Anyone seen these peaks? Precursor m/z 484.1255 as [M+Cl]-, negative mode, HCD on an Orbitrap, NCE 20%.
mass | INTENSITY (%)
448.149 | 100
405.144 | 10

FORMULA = C22H22F3N3O4
RDBE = 12
GROUPS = amide; methoxy; urea; benzene ring; trifluoromethyl
SMILES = C(F)(F)(F)c1ccccc1NC(=O)C1=C(C)NC(=O)NC1c1ccc(OCCOC)cc1
